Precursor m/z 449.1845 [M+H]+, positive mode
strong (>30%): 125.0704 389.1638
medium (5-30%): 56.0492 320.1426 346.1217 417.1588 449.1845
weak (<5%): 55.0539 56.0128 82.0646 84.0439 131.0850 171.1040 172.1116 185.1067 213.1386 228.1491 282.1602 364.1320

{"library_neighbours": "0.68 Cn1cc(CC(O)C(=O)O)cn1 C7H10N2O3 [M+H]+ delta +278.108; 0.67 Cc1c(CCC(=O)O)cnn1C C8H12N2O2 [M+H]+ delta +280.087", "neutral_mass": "448.1780", "formula": "C21H28N4O5S", "precursor_ion": "C21H29N4O5S+", "name": "METHYL N-({4-[4-METHYL-5-(4-METHYLPHENYL)-1,1-DIOXIDO-3-ISOTHIAZOLYL]-1,4-DIAZEPAN-1-YL}CARBONYL)ALANINATE", "smiles": "COC(=O)C(C)NC(=O)N1CCCN(C2=NS(=O)(=O)C(c3ccc(C)cc3)=C2C)CC1", "instrument": "Orbitrap ID-X", "collision_energy": "stepped or merged NCE 15/20/60"}
